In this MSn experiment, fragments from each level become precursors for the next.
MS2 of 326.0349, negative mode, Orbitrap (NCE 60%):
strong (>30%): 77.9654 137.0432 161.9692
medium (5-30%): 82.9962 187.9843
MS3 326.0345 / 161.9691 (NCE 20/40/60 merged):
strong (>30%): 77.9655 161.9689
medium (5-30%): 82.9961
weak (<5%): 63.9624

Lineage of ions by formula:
C14H16NO2S3-, minus C10H12S gives C4H4NO2S2-
1. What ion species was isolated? [M-H]-
2. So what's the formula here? C14H17NO2S3
3. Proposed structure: C(SCCNS(=O)(=O)c1cccs1)c1ccccc1C
